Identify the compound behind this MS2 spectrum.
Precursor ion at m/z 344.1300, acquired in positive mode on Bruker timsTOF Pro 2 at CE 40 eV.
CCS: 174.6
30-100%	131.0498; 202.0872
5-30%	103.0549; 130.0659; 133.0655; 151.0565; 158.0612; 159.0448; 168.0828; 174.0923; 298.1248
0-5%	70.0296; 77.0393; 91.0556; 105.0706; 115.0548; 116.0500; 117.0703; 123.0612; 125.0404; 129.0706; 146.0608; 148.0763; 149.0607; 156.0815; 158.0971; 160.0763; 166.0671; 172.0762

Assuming [M+H]+, subtracting the adduct gives 344.1300 - 1.0073 = 343.1227 Da for the neutral.
Taking C19H18FNO4 from the 67 candidates at 10 ppm (+2.1 ppm error, RDBE 11).
Diagnostic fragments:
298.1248 C18H17FNO2+, loss of formic acid (or H2O + CO) (CH2O2)
172.0762 C11H10NO+, loss of C8H9FO3
168.0828 C9H11FNO+, loss of C10H8O3
166.0671 C9H9FNO+, loss of C10H10O3
151.0565 C9H8FO+, loss of C10H11NO3
125.0404 C7H6FO+, loss of C12H13NO3
123.0612 C8H8F+, loss of C11H11NO4
Substructure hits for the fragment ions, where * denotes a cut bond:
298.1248 *c1ccccc1CCC(=O)N1CCOc2ccc(F)cc2C1
168.0828 *N1CCOc2ccc(F)cc2C1
166.0671 *N1CCOc2ccc(F)cc2C1
151.0565 *CCOc1ccc(F)cc1C*
Result: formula C19H18FNO4, SMILES O=C(O)c1ccccc1CCC(=O)N1CCOc2ccc(F)cc2C1
